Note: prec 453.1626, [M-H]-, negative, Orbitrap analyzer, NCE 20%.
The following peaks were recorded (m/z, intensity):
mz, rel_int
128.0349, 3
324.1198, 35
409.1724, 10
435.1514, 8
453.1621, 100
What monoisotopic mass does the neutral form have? 454.1713
Molecular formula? C20H22N8O5
Assign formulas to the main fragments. 435.1514 C20H19N8O4-; 409.1724 C19H21N8O3-; 128.0349 C5H6NO3-
Likely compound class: Amino acids, peptides, and analogues
Structural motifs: carboxylic acid; amide; aniline nitrogen; benzene ring; pyrimidine
Report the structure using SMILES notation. CN(Cc1cnc2nc(N)nc(N)c2n1)c1ccc(C(=O)NC(CCC(=O)O)C(=O)O)cc1
Which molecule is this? methotrexate
